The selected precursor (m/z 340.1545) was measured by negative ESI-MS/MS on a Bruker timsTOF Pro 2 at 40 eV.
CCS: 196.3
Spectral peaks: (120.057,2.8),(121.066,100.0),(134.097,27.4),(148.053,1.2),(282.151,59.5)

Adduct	[M-H]-
Formula	C20H23NO4
Smiles	Cc1cc(C(=O)Nc2ccccc2C(C)C)cc(C)c1OCC(=O)O
